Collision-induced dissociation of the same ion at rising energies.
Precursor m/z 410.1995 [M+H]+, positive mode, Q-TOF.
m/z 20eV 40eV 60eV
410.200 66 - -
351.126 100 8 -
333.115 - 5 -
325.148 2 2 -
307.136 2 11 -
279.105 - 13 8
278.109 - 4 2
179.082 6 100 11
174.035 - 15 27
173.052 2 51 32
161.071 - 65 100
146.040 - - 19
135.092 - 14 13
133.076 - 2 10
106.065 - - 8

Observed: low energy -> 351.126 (C19H16FN4O2+) base peak; high energy -> 161.071 (C9H9N2O+) base peak.
Q: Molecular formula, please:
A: C22H24FN5O2
Q: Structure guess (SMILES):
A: C1CC(CNC(=O)c2cc(F)cc3cccnc23)Cc2c(C(=O)NC(C)C)cnn21
